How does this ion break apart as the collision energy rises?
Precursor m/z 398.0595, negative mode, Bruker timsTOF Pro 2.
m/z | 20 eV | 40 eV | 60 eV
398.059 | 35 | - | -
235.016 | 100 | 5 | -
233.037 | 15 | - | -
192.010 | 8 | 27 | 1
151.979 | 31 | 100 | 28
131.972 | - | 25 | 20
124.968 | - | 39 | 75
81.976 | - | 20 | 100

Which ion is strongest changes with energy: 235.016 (C8H6F3N2OS-) at the low end, 81.976 (C3NS-) at the high end.
adduct: [M-H]-
fragments: 235.016 C8H6F3N2OS-, 192.010 C7H5F3NS-, 151.979 C4HF3NS-, 131.972 C4F2NS-, 81.976 C3NS-
formula: C17H13F4N3O2S
smiles: n1c(C(F)(F)F)csc1C(CC)NC(=O)c1cc(-c2cccc(F)c2)no1
